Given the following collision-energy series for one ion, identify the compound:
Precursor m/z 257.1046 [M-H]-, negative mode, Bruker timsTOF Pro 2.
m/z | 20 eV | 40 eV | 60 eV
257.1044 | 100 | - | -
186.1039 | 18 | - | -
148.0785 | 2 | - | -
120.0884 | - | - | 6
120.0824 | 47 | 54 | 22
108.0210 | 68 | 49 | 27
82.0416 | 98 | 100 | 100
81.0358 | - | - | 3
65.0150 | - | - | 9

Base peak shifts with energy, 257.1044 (C13H13N4O2-) first, then 82.0416 (C3H4N3-) at the top of the ramp.
Fragmentation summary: 120.0824 C8H10N-; 108.0210 C4H2N3O-; 82.0416 C3H4N3-. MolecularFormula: C13H14N4O2. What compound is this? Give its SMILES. CCc1ccc(NC(=O)C(=O)Nc2cc[nH]n2)cc1.
